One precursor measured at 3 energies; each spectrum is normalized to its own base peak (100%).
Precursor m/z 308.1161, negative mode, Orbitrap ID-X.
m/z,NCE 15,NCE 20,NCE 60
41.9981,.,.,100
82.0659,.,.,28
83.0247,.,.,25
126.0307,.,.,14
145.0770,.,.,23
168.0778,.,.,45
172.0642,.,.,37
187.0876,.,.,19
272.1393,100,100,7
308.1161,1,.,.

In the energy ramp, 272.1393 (C15H18N3O2-) starts as the base peak and 41.9981 (CNO-) ends as it.
What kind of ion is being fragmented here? [M+Cl]-. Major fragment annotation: 272.1393 C15H18N3O2-, 168.0778 C7H10N3O2-, 126.0307 C4H4N3O2-, 83.0247 C3H3N2O-, 41.9981 CNO-. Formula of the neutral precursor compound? C15H19N3O2. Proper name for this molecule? Mavacamten. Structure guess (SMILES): CC(Nc1cc(=O)n(C(C)C)c(=O)[nH]1)c1ccccc1.
